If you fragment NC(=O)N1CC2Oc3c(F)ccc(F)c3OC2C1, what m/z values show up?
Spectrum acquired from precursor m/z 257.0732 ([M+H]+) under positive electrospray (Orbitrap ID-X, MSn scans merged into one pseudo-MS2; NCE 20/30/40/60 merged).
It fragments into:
m/z, интенсивность
257.0733, 1.00
240.0469, 0.17
214.0676, 0.99
157.0095, 0.13
70.0650, 0.41
69.0572, 0.23
68.0493, 0.74
